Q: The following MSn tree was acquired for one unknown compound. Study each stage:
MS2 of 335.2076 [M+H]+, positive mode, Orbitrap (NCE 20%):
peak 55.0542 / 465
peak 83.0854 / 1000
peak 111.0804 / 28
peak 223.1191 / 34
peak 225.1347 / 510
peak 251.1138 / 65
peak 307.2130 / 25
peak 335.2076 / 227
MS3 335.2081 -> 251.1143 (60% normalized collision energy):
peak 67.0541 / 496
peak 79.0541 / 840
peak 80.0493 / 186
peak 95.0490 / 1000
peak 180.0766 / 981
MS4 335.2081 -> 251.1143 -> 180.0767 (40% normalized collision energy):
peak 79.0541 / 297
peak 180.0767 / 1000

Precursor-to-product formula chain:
C17H27N4O3+ -(C6H12)-> C11H15N4O3+ -(C3H5NO)-> C8H10N3O2+
Formula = C17H26N4O3
Smiles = C=CC(C)(CC)C(=O)N1CCC(c2nc(C(=O)OCC)n[nH]2)CC1
